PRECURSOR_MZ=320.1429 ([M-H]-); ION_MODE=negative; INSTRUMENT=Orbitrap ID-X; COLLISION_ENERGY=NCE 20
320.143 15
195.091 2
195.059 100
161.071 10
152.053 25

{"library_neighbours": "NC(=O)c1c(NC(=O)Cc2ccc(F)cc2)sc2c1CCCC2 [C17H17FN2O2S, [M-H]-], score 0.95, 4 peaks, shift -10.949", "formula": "C16H23N3O2S", "fragments": "195.059 C9H11N2OS-, 152.053 C8H10NS-", "smiles": "NC(=O)c1c(NC(=O)NC2CCCCC2)sc2c1CCCC2", "name": "2-{[(cyclohexylamino)carbonyl]amino}-4,5,6,7-tetrahydro-1-benzothiophene-3-carboxamide"}
